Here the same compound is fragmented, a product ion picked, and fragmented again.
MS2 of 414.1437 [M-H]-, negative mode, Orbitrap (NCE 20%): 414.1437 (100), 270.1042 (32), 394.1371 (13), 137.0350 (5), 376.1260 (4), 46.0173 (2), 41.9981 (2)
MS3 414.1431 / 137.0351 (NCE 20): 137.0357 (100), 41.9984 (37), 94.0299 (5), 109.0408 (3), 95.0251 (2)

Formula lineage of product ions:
C22H19F3N3O2-, minus C16H14F3N gives C6H5N2O2-
Q: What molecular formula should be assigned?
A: C22H20F3N3O2
Q: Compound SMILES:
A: O=C(Cc1c[nH]c2ccc(F)cc12)NC1CCCN(Cc2ccc(F)cc2F)C1=O
